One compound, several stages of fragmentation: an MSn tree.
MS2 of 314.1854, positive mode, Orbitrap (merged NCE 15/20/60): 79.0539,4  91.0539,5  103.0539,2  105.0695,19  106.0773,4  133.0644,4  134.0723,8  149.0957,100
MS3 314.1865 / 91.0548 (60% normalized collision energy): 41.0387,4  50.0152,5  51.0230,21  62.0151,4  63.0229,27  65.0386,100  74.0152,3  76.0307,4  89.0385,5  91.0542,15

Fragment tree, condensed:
C18H24N3O2+, minus C11H17N3O2 gives C7H7+
Q: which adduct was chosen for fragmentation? [M+H]+. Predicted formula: C18H23N3O2. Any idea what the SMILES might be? COc1c(C)cc(CN(C)C(=O)c2n[nH]c3c2CCC3)cc1C.
